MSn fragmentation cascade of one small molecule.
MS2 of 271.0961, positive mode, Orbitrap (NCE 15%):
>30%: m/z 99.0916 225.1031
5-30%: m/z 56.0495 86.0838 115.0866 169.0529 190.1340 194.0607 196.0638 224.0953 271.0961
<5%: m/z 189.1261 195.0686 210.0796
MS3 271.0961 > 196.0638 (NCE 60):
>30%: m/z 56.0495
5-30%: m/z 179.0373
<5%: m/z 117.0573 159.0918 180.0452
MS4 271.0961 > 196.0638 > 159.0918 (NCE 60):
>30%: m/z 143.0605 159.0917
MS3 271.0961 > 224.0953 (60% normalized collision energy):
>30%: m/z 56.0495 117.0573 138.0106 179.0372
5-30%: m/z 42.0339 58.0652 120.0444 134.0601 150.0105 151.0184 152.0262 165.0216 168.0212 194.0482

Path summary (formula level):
C11H16ClN4O2+ -(C2H5NO2)-> C9H11ClN3+
C11H16ClN4O2+ -(HNO2)-> C11H15ClN3+
Adduct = [M+H]+
Formula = C11H15ClN4O2
Smiles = [O-][N+](=O)C=C(NC)N(CC)Cc1ccc(Cl)nc1
Name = Nitenpyram
